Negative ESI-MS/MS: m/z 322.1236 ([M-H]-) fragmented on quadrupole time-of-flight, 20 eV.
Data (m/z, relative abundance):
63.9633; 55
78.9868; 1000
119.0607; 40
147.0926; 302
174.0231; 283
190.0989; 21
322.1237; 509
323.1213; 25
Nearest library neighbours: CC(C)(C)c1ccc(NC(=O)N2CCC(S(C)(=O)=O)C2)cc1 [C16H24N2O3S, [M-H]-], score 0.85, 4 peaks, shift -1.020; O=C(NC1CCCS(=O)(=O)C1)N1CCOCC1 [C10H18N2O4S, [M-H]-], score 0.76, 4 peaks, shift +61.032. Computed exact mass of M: 323.1304. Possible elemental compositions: C15H18F5NO (+0.1 ppm), C15H21N3O3S (+1.6 ppm), C13H20F3N3OS (+9.2 ppm), C11H17N9OS (+9.9 ppm); 42 CHNOPSFCl formulas within 10 ppm. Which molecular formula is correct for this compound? C15H21N3O3S. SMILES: CS(=O)(=O)C1CCN(C(=O)Nc2ccc(C3CCC3)cn2)C1. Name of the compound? N-(5-cyclobutylpyridin-2-yl)-3-methanesulfonylpyrrolidine-1-carboxamide.
